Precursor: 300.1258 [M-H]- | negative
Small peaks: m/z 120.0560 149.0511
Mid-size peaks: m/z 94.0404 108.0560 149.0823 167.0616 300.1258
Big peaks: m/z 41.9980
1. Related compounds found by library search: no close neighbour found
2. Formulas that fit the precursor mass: C15H24FNS2 (-1.1 ppm), C14H20FNO5 (+1.7 ppm), C11H21F2NO6 (-2.1 ppm), C12H22F3NO2S (+2.5 ppm), C15H16FN5O (-2.7 ppm); 16 CHNOPSFCl formulas within 5 ppm
3. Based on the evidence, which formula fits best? C15H16FN5O
4. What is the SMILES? O=C(NCc1ccc(F)cc1)NC1CN(c2cnccn2)C1
5. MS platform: Orbitrap ID-X
6. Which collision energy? 30% (normalized)
